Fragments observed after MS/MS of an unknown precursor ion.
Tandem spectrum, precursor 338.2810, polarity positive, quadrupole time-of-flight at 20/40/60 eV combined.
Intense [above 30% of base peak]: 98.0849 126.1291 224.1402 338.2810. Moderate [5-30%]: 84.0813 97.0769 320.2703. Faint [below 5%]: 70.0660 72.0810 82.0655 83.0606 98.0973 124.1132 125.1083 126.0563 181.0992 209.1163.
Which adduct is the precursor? [M+H]+. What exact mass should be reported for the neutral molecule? 337.2729. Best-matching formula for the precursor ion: C19H36N3O2+. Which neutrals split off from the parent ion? H2O (water) to 320.2703. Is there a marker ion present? 84.0813 = tetrahydropyridinium (piperidine type). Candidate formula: C19H35N3O2. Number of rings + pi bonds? 4. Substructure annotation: amide; alcohol; tertiary amine; piperidine; piperazine. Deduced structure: CCCN1CCC(N2CCN(C(=O)CC3(O)CCCC3)CC2)CC1.
